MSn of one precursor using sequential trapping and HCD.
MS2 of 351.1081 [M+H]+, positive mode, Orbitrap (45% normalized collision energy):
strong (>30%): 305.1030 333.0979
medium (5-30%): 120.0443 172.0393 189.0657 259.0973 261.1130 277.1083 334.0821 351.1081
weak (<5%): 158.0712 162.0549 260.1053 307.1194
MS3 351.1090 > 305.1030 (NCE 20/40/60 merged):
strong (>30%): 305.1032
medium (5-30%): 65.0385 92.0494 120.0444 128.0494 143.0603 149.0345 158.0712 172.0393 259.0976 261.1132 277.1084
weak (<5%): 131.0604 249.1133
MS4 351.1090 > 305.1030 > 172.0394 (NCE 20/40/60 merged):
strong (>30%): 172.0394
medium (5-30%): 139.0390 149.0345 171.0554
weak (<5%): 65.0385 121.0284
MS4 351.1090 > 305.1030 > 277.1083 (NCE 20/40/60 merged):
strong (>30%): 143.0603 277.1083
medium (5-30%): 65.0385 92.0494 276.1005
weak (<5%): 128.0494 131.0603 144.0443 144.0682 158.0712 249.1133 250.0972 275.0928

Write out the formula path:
C18H15N4O4+ -(CH2O2)-> C17H13N4O2+ -(CO)-> C16H13N4O+
{"formula": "C18H14N4O4", "smiles": "O=C(O)c1ccc(Nc2ccnc(Nc3cccc(C(=O)O)c3)n2)cc1"}
